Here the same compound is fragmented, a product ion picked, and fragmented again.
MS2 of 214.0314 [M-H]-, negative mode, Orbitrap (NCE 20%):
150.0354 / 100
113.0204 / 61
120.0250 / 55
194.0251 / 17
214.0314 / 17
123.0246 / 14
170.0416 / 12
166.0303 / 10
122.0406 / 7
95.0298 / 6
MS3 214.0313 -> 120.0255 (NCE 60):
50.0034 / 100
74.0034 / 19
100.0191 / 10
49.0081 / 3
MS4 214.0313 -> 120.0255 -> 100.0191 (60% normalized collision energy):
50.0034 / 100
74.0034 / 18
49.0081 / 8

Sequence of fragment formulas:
C9H6F2NO3- -(C2H3FO3)-> C7H3FN- -(FH)-> C7H2N-
1. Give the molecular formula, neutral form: C9H7F2NO3
2. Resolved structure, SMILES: O=C(O)CNC(=O)c1ccc(F)cc1F
